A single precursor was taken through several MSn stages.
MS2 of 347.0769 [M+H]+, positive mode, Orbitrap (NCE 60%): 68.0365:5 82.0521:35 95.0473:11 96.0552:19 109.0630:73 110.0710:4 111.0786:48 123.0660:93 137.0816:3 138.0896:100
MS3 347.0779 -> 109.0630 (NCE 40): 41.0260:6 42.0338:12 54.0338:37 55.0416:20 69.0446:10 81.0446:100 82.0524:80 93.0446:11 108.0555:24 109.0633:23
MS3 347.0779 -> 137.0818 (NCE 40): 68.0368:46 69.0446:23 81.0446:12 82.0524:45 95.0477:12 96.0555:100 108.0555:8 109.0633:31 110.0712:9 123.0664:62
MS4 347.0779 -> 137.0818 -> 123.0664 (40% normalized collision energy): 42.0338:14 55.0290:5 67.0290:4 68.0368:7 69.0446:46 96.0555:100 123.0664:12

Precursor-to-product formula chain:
C13H14F3N4O2S+ -(C8H7F3NO2S)-> C5H7N3+
C13H14F3N4O2S+ -(C7H5F3O2S)-> C6H9N4+ -(CH2)-> C5H7N4+
Anyone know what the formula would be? C13H13F3N4O2S
Output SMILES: CN(C)c1ncc(NS(=O)(=O)c2cccc(C(F)(F)F)c2)cn1
